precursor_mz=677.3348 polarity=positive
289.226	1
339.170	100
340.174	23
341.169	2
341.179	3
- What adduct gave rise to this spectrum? [2M+H]+
- Write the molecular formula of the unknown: C20H22N2O3
- Identify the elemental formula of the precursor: C40H45N4O6+
- Annotated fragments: 339.170 C20H23N2O3+
- Instrument: Bruker timsTOF Pro 2
- CE: 20 eV
- CCS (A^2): 255.9
